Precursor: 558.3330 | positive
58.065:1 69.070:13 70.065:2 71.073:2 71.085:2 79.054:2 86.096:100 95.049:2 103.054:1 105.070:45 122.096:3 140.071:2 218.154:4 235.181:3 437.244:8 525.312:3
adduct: [M+H]+
formula: C34H43N3O4
fragments: 105.070 C8H9+, 86.096 C5H12N+, 69.070 C5H9+
class: Carboxylic acids and derivatives / Amino acids, peptides, and analogues
smiles: Cc1cc(CCCC(CC(=O)NO)C(=O)NC(C(=O)NC(C)c2ccccc2)C(C)(C)C)ccc1-c1ccccc1
instrument: Orbitrap ID-X
collision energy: merged NCE 15/20/60
